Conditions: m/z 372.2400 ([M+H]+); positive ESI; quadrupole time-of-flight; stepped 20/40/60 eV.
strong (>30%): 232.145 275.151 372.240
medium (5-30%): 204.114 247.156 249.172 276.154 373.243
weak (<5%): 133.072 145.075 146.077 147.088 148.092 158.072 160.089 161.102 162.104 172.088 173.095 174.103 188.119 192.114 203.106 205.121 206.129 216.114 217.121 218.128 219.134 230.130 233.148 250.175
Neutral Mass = 371.2321
Formula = C20H29N5O2
Smiles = O=C(NC1CC=CCC1)N1CCC(c2nccc(N3CCOCC3)n2)CC1
